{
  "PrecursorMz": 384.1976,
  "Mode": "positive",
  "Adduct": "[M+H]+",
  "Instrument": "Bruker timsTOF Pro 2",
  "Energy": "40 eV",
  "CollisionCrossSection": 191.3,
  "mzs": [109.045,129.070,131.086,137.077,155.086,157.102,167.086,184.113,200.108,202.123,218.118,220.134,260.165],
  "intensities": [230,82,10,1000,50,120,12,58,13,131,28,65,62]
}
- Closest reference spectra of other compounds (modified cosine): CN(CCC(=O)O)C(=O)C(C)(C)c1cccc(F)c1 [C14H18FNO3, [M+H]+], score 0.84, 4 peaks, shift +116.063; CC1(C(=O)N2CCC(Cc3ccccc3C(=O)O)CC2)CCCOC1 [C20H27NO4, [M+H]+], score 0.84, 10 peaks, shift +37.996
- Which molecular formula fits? C23H26FNO3
- Deduce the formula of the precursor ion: C23H27FNO3+
- Peak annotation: 220.134 C13H18NO2+, 184.113 C13H14N+, 155.086 C12H11+, 137.077 C9H10F+, 109.045 C7H6F+
- Identify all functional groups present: carboxylic acid; amide; benzene ring; piperidine; aryl fluoride
- Proposed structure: CC(C)(C(=O)N1CCC(Cc2ccccc2C(=O)O)CC1)c1ccc(F)cc1
